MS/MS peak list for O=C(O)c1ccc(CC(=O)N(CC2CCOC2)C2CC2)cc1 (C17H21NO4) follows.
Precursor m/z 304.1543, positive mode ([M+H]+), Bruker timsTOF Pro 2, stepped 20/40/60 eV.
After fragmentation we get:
72.0818[0.07] "C4H10N+"; 77.0393[0.04] "C6H5+"; 107.0499[0.39] "C7H7O+"; 135.0449[0.56] "C8H7O2+"; 142.1234[0.11] "C8H16NO+"; 304.1555[1.00] "C17H22NO4+"
Collision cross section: 172.7
